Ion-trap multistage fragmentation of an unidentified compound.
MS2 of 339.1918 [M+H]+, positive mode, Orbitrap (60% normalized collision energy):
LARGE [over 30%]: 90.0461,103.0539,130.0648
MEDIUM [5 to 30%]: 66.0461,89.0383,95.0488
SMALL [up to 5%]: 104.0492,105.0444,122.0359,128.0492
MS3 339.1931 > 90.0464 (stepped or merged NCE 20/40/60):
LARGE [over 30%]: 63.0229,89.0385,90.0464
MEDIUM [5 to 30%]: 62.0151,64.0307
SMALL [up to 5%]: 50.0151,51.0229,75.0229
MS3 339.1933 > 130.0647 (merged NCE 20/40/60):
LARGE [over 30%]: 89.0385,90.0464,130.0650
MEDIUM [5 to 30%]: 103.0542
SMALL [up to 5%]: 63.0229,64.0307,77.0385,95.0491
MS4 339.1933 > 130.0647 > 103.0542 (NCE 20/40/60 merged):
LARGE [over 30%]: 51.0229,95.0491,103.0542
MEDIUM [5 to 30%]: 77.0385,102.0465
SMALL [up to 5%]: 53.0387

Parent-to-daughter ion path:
C18H23N6O+ -(C11H17N6O)-> C7H6+
C18H23N6O+ -(C9H15N5O)-> C9H8N+ -(CHN)-> C8H7+
{"formula": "C18H22N6O", "smiles": "OC1CC(Cn2cccn2)CC1NCc1ccc(-n2ccnn2)cc1"}
